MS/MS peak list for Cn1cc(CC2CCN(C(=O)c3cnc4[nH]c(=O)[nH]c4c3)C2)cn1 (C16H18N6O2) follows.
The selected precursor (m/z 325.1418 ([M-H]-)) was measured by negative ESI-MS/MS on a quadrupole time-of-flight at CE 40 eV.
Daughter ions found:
         m/z    intensité
     91.0294            3
    133.0279           20
    134.0358            5
    146.0341            2
    161.0232            3
    189.0414           33
    229.0729           51
    325.1420          100
